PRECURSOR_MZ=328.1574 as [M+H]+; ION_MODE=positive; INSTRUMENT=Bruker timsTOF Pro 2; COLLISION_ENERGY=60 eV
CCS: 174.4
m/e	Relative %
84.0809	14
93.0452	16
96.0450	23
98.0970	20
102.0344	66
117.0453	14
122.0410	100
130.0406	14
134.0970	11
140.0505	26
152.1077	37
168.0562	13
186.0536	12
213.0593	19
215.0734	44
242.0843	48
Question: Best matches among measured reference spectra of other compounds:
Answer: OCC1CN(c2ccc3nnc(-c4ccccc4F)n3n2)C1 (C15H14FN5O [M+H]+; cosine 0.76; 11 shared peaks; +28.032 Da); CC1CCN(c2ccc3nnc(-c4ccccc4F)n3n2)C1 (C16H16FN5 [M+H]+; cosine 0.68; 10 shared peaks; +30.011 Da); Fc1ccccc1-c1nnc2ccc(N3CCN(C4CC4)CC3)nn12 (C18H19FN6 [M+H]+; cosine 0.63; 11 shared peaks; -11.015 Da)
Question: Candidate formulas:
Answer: C17H18FN5O (+1.8 ppm), C16H22FNO5 (+5.9 ppm), C12H21N7O2S (+7.3 ppm); 35 CHNOPSFCl formulas within 10 ppm
Question: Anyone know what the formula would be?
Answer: C17H18FN5O
Question: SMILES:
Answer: CC1(O)CCN(c2ccc3nnc(-c4ccccc4F)n3n2)CC1
Question: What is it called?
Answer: 1-[3-(2-fluorophenyl)-[1,2,4]triazolo[4,3-b]pyridazin-6-yl]-4-methylpiperidin-4-ol
